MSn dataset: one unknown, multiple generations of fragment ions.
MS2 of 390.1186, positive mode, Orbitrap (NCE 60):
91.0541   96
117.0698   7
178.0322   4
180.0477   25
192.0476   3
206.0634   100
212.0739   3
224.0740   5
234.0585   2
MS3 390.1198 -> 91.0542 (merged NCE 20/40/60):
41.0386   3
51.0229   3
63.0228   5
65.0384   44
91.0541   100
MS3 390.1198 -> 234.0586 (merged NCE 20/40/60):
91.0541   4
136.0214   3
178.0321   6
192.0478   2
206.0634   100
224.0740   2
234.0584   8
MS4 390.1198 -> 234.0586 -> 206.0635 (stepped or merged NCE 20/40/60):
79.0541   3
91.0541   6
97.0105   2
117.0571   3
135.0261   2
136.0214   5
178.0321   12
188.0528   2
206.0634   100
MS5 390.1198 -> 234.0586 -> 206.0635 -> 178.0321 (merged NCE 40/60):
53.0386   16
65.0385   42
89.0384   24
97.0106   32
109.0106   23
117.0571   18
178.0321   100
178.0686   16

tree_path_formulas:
C20H24NO3S2+ -(C13H17NO3S2)-> C7H7+
C20H24NO3S2+ -(C8H12OS)-> C12H12NO2S+ -(CO)-> C11H12NOS+ -(C2H4)-> C9H8NOS+
ADDUCT: [M+H]+
FORMULA: C20H23NO3S2
SMILES: c1ccc(CSC(C)C(=O)Nc2sc3c(c2C(=O)OC)CCCC3)cc1
